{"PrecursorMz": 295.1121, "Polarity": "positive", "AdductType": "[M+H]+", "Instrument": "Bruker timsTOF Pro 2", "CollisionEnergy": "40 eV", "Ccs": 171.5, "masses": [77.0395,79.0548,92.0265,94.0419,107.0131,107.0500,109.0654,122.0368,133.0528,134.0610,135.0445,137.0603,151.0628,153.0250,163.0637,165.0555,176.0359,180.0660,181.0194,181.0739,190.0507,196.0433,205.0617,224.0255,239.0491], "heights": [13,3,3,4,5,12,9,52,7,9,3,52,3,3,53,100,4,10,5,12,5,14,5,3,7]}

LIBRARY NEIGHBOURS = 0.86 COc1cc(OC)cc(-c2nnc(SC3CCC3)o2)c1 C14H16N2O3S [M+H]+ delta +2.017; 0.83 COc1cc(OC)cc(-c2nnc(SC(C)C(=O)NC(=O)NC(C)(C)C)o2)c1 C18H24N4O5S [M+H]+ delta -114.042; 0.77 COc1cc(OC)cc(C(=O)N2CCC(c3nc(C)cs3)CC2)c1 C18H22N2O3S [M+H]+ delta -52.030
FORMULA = C14H18N2O3S
SMILES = CCC(C)Sc1nnc(-c2cc(OC)cc(OC)c2)o1
